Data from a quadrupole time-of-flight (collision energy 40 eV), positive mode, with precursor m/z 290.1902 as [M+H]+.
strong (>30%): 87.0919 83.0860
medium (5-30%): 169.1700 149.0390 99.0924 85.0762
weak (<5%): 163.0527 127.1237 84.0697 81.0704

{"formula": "C13H27N3O2S", "smiles": "CCC1CC1CN1CCN(S(=O)(=O)NC(C)C)CC1"}
